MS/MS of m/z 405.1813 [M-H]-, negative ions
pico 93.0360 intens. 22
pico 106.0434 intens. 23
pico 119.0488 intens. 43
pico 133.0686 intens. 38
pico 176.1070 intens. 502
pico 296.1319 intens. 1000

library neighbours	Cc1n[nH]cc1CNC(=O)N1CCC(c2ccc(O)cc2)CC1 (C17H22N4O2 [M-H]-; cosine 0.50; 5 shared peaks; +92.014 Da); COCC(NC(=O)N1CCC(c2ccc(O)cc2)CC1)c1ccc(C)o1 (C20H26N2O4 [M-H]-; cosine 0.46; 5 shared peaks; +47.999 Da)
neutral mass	406.1893
formula	C24H26N2O4
precursor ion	C24H25N2O4-
fragments	296.1319 C18H18NO3-, 176.1070 C11H14NO-, 119.0488 C8H7O-
groups	amide, phenol, benzene ring, piperidine
smiles	Cc1noc(C)c1COc1ccccc1C(=O)N1CCC(c2ccc(O)cc2)CC1
instrument	Bruker timsTOF Pro 2
collision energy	stepped 20/40/60 eV
ccs	206.4
